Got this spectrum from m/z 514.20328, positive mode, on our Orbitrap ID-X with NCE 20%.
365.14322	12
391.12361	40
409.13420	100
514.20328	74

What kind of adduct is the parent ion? [M+H]+. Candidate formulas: C27H27N7O2S (+2.6 ppm), C20H36NO12P (-2.9 ppm), C21H36ClNO11 (-3.3 ppm), C22H34ClF2NO8 (+3.7 ppm), C22H30F6N3O2P (-3.9 ppm); 167 CHNOPSFCl formulas within 5 ppm. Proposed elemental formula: C27H27N7O2S. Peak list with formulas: 391.12361 C21H19N4O2S+; 365.14322 C20H21N4OS+. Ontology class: Naphthyridines. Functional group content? amide, tertiary amine, benzene ring, pyridine, thiazole. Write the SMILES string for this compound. Cc1cnc(CNC(=O)c2c(=O)c3ccc(N4CCCN(C)CC4)nc3n3c2sc2ccccc23)cn1.
